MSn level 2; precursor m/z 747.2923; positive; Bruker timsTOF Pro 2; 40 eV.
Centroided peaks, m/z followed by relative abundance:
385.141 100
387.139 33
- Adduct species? [2M+Na]+
- Chemical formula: C18H23ClN4O2
